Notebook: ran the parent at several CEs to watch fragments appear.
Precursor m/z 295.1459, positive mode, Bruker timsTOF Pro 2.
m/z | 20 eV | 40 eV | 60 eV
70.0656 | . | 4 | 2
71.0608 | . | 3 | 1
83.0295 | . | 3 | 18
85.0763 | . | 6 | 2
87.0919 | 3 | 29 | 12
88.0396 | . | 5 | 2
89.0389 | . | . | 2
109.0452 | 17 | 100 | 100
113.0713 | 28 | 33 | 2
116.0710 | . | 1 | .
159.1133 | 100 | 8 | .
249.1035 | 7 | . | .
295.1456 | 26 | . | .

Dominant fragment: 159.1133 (C7H15N2O2+) at low energy, 109.0452 (C7H6F+) at high energy.
1. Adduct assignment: [M+H]+
2. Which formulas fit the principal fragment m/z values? 159.1133 C7H15N2O2+, 113.0713 C5H9N2O+, 109.0452 C7H6F+, 87.0919 C4H11N2+
3. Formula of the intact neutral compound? C15H19FN2O3
4. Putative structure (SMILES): CCOC(=O)N1CCN(C(=O)Cc2ccccc2F)CC1
